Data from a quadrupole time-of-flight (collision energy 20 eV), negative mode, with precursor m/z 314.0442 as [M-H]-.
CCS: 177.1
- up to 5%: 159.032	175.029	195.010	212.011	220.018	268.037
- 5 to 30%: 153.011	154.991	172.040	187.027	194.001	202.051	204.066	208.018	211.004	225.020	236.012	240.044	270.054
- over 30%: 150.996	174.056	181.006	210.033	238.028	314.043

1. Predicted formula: C13H14ClNO6
2. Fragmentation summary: 238.028 C11H9ClNO3-, 210.033 C10H9ClNO2-, 174.056 C10H8NO2-
3. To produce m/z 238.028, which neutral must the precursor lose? C2H4O3
4. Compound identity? 2-[1-(7-chloro-1,3-dioxaindan-5-yl)-N-(2-methoxyethyl)formamido]acetic acid
5. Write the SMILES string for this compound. COCCN(CC(=O)O)C(=O)c1cc(Cl)c2c(c1)OCO2
